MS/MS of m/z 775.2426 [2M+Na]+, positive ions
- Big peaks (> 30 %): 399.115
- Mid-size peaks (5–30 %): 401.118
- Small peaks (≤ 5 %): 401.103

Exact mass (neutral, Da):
376.1257
Anyone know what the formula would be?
C19H21FN2O3S
MS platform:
Bruker timsTOF Pro 2
Energy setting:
20/40/60 eV combined
Collision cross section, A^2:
266.0
